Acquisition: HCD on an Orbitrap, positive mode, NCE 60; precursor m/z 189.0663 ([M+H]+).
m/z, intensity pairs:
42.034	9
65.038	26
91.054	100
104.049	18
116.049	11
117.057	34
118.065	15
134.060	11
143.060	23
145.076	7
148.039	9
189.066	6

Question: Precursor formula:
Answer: C10H9N2O2+
Question: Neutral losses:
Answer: CO2 (carbon dioxide) to 145.076; CH2O2 (formic acid (or H2O + CO)) to 143.060
Question: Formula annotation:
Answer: C10H8N2O2
Question: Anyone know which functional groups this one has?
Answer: carboxylic acid, benzene ring, imidazole
Question: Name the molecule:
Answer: 3-(1H-imidazol-1-yl)benzoic acid
Question: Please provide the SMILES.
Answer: O=C(O)c1cccc(-n2ccnc2)c1
